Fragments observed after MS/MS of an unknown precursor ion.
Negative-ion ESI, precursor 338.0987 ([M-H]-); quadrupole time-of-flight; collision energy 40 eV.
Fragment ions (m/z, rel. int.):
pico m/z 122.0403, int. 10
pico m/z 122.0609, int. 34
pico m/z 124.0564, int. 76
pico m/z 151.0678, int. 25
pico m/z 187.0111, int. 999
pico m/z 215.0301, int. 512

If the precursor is [M-H]-, then M = 338.0987 + 1.0073 = 339.1060 Da.
Accurate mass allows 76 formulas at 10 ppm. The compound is C15H18FN3O3S (+2.0 ppm, 8 rings plus double bonds).
Main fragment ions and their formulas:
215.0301 C8H8FN2O2S-, loss of C7H9NO
187.0111 C7H6FNO2S-, loss of C8H11N2O
124.0564 C7H7FN-, loss of C8H10N2O3S
122.0609 C7H8NO-, loss of C8H9FN2O2S
Bond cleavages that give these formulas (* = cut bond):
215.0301 *CNCc1ccc(S(N)(=O)=O)cc1F
187.0111 *Cc1ccc(S(N)(=O)=O)cc1F
124.0564 *NCc1ccc(*)cc1F
122.0609 *c1noc2c1CCCC2
ID: N(Cc1ccc(S(N)(=O)=O)cc1F)Cc1noc2c1CCCC2  FORMULA: C15H18FN3O3S
